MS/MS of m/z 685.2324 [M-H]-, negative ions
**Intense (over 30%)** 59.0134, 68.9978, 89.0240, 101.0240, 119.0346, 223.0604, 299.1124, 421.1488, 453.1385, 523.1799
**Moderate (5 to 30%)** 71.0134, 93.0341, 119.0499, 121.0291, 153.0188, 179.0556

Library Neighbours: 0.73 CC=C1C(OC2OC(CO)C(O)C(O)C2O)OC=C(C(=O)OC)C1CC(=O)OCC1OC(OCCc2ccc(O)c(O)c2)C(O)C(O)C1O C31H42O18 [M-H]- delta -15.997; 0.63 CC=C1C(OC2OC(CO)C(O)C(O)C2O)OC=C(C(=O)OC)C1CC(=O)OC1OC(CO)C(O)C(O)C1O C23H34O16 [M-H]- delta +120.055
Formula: C31H42O17
Fragments: 523.1799 C25H31O12-; 453.1385 C21H25O11-; 101.0240 C4H5O3-
Diagnostic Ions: 59.0134 = acetate or sugar cross-ring ion
Class: Saccharolipids
Np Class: Terpenoids; Monoterpenoids
Smiles: C1(O)C(COC(=O)CC2C(C(=O)OC)=COC(OC3OC(CO)C(O)C(O)C3O)C2=CC)OC(OCCc2ccc(O)cc2)C(O)C1O
Name: Nuezhenide
Instrument: Orbitrap ID-X
Collision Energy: NCE 20/30/60 merged
